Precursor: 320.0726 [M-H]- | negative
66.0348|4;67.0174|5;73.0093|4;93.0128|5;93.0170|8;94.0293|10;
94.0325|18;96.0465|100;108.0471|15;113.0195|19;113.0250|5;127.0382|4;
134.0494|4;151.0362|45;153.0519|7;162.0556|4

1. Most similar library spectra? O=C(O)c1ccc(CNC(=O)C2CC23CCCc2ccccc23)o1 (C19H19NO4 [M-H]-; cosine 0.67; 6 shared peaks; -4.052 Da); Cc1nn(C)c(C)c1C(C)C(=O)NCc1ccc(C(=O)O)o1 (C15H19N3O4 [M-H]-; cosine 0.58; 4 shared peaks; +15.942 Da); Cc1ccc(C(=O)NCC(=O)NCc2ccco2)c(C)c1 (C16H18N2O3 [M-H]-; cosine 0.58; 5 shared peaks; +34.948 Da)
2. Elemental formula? C16H13F2NO4
3. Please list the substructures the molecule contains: carboxylic acid; amide; benzene ring; furan; aryl fluoride
4. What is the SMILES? O=C(O)c1ccc(CNC(=O)C2CC2c2ccc(F)c(F)c2)o1
5. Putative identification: 5-({[2-(3,4-difluorophenyl)cyclopropyl]formamido}methyl)furan-2-carboxylic acid
6. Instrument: Bruker timsTOF Pro 2
7. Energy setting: 60 eV
8. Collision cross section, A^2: 172.2
